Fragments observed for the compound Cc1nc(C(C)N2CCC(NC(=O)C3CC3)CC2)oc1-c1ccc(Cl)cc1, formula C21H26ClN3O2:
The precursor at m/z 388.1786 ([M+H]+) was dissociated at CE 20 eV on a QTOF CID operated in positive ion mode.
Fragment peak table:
High [30-100%] | 195.149 [C11H19N2O+], 220.053 [C12H11ClNO+]
Mid [5-30%] | 169.134 [C9H17N2O+], 388.179 [C21H27ClN3O2+]
Low [0-5%] | 151.031
